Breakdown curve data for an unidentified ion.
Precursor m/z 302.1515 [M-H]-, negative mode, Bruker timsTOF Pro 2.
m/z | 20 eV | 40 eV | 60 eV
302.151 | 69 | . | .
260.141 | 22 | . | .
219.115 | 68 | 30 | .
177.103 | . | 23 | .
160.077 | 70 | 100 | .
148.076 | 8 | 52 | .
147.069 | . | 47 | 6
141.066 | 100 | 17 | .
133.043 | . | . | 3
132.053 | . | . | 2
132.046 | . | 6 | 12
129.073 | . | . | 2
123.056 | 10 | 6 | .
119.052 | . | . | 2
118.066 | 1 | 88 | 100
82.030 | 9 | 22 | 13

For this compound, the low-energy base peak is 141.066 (C6H9N2O2-) and the high-energy base peak is 118.066 (C8H8N-).
Question: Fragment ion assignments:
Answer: 260.141 C14H18N3O2-; 219.115 C12H15N2O2-; 177.103 C10H13N2O-; 160.077 C10H10NO-; 148.076 C9H10NO-; 147.069 C9H9NO-; 141.066 C6H9N2O2-; 132.046 C8H6NO-
Question: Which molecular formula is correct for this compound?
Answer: C16H21N3O3
Question: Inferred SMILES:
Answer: CC(=O)Nc1ccc(CCNC(=O)CC2CCC(=O)N2)cc1
